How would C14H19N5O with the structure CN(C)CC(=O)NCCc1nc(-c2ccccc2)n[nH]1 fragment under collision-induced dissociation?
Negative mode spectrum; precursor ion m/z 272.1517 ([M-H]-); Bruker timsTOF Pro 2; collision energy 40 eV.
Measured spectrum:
| m/z | rel. int. | ion |
|---|---|---|
| 115.0437 | 5 |  |
| 130.0718 | 5 |  |
| 157.0642 | 19 |  |
| 158.0723 | 100 | C9H8N3- |
| 170.0707 | 3 | C10H8N3- |
| 187.0991 | 79 | C10H11N4- |
Collision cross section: 169.1
